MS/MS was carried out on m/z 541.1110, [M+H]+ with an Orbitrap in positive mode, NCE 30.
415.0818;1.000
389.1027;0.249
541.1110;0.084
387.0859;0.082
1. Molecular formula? C30H20O10
2. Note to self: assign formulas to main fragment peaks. 415.0818 C24H15O7+; 389.1027 C23H17O6+; 387.0859 C23H15O6+
3. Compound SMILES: O=C1c2c(O)cc(O)cc2OC(c2ccc(O)cc2)C1c1c(O)cc(O)c2c(=O)cc(-c3ccc(O)cc3)oc12
4. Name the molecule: Volkensiflavone
5. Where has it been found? Garcinia multiflora, Garcinia macrophylla, Garcinia brasiliensis and 21 more
